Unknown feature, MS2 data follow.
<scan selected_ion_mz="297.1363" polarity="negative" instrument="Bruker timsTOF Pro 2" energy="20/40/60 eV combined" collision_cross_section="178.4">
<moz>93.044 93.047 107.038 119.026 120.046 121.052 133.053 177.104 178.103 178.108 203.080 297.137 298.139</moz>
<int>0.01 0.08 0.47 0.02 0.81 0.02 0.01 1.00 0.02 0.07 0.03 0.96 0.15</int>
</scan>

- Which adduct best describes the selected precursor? [M-H]-
- Based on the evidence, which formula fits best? C16H18N4O2
- Propose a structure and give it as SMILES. O=C(Nc1ccncc1)N1CCN(c2ccc(O)cc2)CC1
